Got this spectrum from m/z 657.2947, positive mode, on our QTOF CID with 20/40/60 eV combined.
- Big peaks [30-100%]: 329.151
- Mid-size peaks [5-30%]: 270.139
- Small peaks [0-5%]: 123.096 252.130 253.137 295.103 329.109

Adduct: [2M+H]+
Formula: C18H20N2O4
Fragments: 329.151 C18H21N2O4+
Rdbe: 10
